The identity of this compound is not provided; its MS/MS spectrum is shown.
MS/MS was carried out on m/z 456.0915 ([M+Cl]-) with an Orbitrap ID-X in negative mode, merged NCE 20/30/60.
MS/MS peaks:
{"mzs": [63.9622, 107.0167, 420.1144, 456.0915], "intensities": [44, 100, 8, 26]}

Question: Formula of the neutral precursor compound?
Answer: C20H24ClN3O3S
Question: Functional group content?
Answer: aniline nitrogen, sulfonamide, urea, benzene ring, aryl chloride
Question: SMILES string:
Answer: CCCS(=O)(=O)N1CCCc2cc(NC(=O)NCc3ccc(Cl)cc3)ccc21
